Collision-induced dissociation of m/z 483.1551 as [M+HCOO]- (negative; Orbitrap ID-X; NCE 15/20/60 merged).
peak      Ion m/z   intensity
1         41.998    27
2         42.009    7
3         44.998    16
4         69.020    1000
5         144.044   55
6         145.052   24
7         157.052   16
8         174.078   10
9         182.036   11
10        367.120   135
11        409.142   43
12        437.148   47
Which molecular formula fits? C22H23ClN6O2. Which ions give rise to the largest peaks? 437.148 C22H22ClN6O2-. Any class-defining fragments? 41.998 = cyanate. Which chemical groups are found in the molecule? amide, methoxy, benzene ring, indole, aryl chloride. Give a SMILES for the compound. COc1ccc2[nH]cc(CCNC(=O)CC(Cn3cnnn3)c3ccc(Cl)cc3)c2c1.
